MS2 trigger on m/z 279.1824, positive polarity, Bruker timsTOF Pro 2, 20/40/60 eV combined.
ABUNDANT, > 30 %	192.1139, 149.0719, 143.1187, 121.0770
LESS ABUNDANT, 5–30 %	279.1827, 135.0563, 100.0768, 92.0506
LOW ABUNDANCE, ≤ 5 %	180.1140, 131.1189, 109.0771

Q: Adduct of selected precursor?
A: [M+H]+
Q: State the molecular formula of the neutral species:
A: C14H22N4O2
Q: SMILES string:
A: CCNC(=O)CCN(C)CC(=O)Nc1ccc(C)cn1
